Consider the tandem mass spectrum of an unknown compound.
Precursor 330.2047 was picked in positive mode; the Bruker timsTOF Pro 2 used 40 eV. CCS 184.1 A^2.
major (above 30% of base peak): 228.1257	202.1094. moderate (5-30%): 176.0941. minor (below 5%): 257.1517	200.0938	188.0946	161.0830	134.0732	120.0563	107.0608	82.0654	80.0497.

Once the [M+H]+ adduct is accounted for, M = 330.2047 - 1.0073 = 329.1974 Da.
My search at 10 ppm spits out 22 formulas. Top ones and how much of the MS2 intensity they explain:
C13H24FN7O2 -0.4 ppm, 100%
C16H23N7O +3.1 ppm, 100%
C15H27N3O5 +7.1 ppm, 70%
C17H28FNO4 -8.5 ppm, 89%
Parsimony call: C16H23N7O (+3.1 ppm, RDBE 9) beats C13H24FN7O2, which covers the fragments equally but needs more heteroatom kinds.
Sub-formulas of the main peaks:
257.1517 C13H17N6+, loss of C3H7NO
228.1257 C12H14N5+, loss of C4H10N2O
202.1094 C10H12N5+, loss of C6H12N2O
200.0938 C10H10N5+, loss of C6H14N2O
176.0941 C8H10N5+, loss of C8H14N2O
161.0830 C8H9N4+, loss of C8H15N3O
82.0654 C5H8N+, loss of C11H16N6O
Fragmentation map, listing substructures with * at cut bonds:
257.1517 *CN1CCN(c2ccc(-n3ccc(C)n3)nn2)CC1
228.1257 *CCN(CC*)c1ccc(-n2ccc(C)n2)nn1
176.0941 *N(*)c1ccc(-n2ccc(C)n2)nn1
161.0830 *c1ccc(-n2ccc(C)n2)nn1
Taken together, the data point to CCNC(=O)CN1CCN(c2ccc(-n3ccc(C)n3)nn2)CC1 (C16H23N7O).
